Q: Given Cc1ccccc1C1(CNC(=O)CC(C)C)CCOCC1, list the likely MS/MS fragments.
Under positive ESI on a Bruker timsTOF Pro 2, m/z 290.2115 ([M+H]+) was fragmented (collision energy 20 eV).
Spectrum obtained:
85.0648 17 "C5H9O+"; 97.0650 20 "C6H9O+"; 102.0917 61 "C5H12NO+";
114.0918 20 "C6H12NO+"; 143.0860 77 "C11H11+"; 145.1017 17 "C11H13+";
171.1172 71 "C13H15+"; 189.1277 17 "C13H17O+"; 198.1494 29 "C11H20NO2+";
206.1543 68 "C13H20NO+"; 290.2120 100 "C18H28NO2+"
